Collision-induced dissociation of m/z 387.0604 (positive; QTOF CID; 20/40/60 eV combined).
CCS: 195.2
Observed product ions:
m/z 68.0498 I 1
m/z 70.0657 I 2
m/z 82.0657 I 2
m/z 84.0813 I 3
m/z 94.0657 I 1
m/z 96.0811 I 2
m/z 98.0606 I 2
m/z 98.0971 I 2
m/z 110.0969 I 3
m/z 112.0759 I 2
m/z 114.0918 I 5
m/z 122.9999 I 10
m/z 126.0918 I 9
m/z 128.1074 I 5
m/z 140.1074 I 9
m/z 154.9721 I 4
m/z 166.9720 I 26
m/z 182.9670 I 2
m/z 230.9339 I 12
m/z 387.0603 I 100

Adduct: [M+H]+
Formula: C16H19ClN2O3S2
Smiles: O=S(=O)(NCC1CN(C2CC2)CCO1)c1cc2cc(Cl)ccc2s1
